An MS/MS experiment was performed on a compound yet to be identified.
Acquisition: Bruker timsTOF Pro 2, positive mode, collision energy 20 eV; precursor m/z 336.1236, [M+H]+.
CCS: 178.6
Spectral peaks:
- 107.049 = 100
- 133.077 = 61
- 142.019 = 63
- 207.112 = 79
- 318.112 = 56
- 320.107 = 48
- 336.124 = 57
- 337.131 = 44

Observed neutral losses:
H2O (water) to 318.112
Elemental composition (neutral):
C15H18ClN5O2
Contained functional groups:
alcohol; aniline nitrogen; pyrimidine; aryl chloride
Tentative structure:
OC1CC(c2nc(C3CC3)no2)CC1CNc1ncc(Cl)cn1
